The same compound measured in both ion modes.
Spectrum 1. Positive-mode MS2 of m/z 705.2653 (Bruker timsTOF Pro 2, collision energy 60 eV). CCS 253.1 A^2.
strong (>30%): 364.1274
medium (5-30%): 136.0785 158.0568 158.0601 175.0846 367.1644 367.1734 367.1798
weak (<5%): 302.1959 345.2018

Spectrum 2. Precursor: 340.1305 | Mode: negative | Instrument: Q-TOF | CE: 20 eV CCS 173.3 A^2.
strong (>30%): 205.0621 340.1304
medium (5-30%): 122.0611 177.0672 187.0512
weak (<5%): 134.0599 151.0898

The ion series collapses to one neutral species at 341.1380 from 705.2653 as [2M+Na]+, 341.1378 from 340.1305 as [M-H]-.
Q: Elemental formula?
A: C18H19N3O4
Q: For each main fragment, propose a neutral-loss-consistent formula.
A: from the [2M+Na]+ precursor, 364.1274 C18H19N3NaO4+; 175.0846 C8H12N2NaO+; 158.0601 C10H8NO+; 158.0568 C8H9NNaO+
Q: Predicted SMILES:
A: C1(=O)COc2ccccc2N1CC(=O)NCc1c(C)cc(C)[nH]c1=O
